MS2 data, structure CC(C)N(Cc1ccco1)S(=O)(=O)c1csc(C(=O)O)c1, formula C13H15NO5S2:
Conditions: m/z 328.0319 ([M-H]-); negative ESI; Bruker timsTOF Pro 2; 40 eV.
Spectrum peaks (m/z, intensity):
Strong: 82.996 [C4H3S-] 146.959 [C4H3O2S2-]. Medium: 81.988 [C4H2S-].
